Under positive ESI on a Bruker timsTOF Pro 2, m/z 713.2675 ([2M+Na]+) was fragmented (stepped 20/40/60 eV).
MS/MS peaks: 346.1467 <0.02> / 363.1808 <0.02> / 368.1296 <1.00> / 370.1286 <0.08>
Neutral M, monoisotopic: 345.1399. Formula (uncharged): C19H23NO3S.
